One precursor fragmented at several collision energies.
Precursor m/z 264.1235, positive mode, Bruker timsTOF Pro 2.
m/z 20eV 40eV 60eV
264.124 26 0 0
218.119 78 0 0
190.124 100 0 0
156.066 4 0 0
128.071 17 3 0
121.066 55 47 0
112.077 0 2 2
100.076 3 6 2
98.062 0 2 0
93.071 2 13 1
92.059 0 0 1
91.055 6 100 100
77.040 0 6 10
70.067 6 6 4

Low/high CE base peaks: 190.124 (C12H16NO+) / 91.055 (C7H7+).
1. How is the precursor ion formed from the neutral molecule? [M+H]+
2. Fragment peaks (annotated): 218.119 C13H16NO2+; 190.124 C12H16NO+; 128.071 C6H10NO2+; 121.066 C8H9O+; 93.071 C7H9+; 91.055 C7H7+
3. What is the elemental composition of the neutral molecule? C14H17NO4
4. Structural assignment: Cc1cccc(OCC(=O)N2CCCC2C(=O)O)c1
